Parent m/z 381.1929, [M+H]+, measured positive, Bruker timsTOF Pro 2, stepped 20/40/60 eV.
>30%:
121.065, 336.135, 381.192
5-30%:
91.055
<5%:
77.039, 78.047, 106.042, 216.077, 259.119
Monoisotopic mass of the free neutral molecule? 380.1848. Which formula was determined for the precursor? C21H25N4O3+. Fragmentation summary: 336.135 C19H18N3O3+, 121.065 C8H9O+, 91.055 C7H7+. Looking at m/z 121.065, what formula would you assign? C8H9O+. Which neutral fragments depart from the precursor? C2H7N (dimethylamine or ethylamine) to 336.135. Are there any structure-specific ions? 91.055 = benzyl/tropylium, 77.039 = phenyl. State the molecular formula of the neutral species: C21H24N4O3. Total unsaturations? 12. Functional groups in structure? amide, methoxy, tertiary amine, benzene ring, pyridine. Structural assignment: COc1cccc(CN(CCN(C)C)C(=O)c2cc(-c3cccnc3)on2)c1. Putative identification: N-[2-(dimethylamino)ethyl]-N-[(3-methoxyphenyl)methyl]-5-(pyridin-3-yl)-1,2-oxazole-3-carboxamide.
